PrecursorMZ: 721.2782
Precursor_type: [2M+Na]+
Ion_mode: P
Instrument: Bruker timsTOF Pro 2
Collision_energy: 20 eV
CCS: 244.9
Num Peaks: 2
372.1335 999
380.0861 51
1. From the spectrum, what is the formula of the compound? C17H20FN3O4
2. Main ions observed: 372.1335 C17H20FN3NaO4+
